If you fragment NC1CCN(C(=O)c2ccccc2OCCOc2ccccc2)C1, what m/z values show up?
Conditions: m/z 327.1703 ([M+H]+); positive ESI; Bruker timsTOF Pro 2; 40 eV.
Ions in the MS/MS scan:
abundant: [91.0554, 95.0501, 119.0498]
less abundant: [77.0399, 93.0710, 107.0500, 121.0295, 121.0659, 147.0447]
low abundance: [103.0553, 123.0447, 223.0760]
CCS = 177.4
